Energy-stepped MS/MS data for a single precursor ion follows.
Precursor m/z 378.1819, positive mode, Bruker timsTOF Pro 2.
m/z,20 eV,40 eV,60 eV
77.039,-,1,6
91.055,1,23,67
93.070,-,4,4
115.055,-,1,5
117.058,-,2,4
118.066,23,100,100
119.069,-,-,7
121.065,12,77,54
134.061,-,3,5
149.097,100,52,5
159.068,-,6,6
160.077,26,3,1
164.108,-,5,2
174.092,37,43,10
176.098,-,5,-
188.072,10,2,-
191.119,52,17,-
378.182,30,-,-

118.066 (C8H8N+) becomes the base peak at high energy, while 149.097 (C10H13O+) holds that role at low energy.
Which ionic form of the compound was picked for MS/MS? [M+H]+
Identify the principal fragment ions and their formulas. 191.119 C11H15N2O+, 160.077 C10H10NO+, 149.097 C10H13O+, 118.066 C8H8N+, 91.055 C7H7+
Best-fit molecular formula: C22H23N3O3
Q: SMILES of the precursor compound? COc1ccccc1C(C)(C)c1noc(C2Cc3ccccc3N2C(C)=O)n1
